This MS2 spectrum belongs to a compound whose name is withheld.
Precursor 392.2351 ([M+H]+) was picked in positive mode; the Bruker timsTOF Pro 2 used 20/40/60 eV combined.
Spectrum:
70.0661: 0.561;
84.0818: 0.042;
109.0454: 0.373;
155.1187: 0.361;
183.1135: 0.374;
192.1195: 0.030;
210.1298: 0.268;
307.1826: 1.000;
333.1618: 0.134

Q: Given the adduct [M+H]+, what is the neutral mass? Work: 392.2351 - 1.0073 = 391.2278 Da.
My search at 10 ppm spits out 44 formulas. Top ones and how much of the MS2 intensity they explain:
C14H30FN9OS 0.0 ppm, 100%
C18H31F2N3O4 -1.1 ppm, 100%
C21H30FN3O3 +1.8 ppm, 100%
C14H27F2N9O2 +5.7 ppm, 100%
Equal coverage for C21H30FN3O3 and C18H31F2N3O4 in the MS/MS; the formula we report is C21H30FN3O3 (+1.8 ppm, RDBE 8).
Annotated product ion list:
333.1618 C18H22FN2O3+, loss of C3H9N
307.1826 C17H24FN2O2+, loss of C4H7NO
210.1298 C12H17FNO+, loss of C9H14N2O2
155.1187 C8H15N2O+, loss of C13H16FNO2
109.0454 C7H6F+, loss of C14H25N3O3; fluorobenzyl
84.0818 C5H10N+, loss of C16H21FN2O3; tetrahydropyridinium (piperidine type)
70.0661 C4H8N+, loss of C17H23FN2O3; pyrrolinium (proline/pyrrolidine immonium)
Here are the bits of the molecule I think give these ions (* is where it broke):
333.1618 *C(=O)N1CCCC1C(=O)N1CCC(OCc2ccc(F)cc2)CC1
307.1826 *N1CCCC1C(=O)N1CCC(OCc2ccc(F)cc2)CC1
210.1298 *N1CCC(OCc2ccc(F)cc2)CC1
155.1187 *C1CCCN1C(=O)NC(C)C
Structure: CC(C)NC(=O)N1CCCC1C(=O)N1CCC(OCc2ccc(F)cc2)CC1 (C21H30FN3O3).
